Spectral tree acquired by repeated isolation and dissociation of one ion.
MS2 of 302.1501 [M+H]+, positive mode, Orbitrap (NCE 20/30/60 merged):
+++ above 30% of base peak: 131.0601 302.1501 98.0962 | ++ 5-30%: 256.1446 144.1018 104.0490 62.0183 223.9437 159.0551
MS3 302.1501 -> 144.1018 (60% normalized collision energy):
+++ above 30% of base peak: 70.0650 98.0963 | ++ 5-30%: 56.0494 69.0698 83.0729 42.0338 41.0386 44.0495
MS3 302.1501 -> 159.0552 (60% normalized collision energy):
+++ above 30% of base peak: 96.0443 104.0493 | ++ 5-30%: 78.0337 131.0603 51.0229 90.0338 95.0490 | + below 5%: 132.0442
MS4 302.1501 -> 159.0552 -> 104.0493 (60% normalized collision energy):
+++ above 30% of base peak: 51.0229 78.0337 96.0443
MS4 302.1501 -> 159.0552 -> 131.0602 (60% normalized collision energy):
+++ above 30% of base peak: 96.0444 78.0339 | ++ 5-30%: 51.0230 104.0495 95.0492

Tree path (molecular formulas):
C16H20N3O3+ -(C9H6N2O)-> C7H14NO2+
C16H20N3O3+ -(C7H13NO2)-> C9H7N2O+ -(C2HNO)-> C7H6N+
C16H20N3O3+ -(C7H13NO2)-> C9H7N2O+ -(CO)-> C8H7N2+
Formula	C16H19N3O3
Smiles	CC1(C(=O)O)CCCN(C(=O)Cc2cnn3ccccc23)C1
